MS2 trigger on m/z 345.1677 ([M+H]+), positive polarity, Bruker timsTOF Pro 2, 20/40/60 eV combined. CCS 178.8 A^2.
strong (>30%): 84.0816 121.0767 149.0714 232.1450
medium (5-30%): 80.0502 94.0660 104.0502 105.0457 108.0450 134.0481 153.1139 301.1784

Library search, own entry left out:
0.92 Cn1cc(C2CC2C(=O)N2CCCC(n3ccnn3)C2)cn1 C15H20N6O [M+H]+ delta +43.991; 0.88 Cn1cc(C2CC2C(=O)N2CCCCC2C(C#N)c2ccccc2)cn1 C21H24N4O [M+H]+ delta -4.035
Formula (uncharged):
C16H20N6O3
From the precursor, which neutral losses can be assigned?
CO2 (carbon dioxide) to 301.1784
Diagnostic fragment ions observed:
84.0816 = tetrahydropyridinium (piperidine type)
Output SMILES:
Cn1cc(C2CC2C(=O)N2CCCC(n3cc(C(=O)O)nn3)C2)cn1
